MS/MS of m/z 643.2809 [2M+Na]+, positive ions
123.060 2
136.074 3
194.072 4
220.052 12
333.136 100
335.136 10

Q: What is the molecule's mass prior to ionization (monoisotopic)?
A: 310.1463
Q: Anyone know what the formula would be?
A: C14H22N4O2S
Q: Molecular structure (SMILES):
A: CC(C)(C)c1nnc(CNC(=O)NC2CC3CCC2O3)s1
Q: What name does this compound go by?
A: 3-[(5-tert-butyl-1,3,4-thiadiazol-2-yl)methyl]-1-{7-oxabicyclo[2.2.1]heptan-2-yl}urea
Q: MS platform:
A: Bruker timsTOF Pro 2
Q: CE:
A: 60 eV
Q: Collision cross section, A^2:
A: 251.8
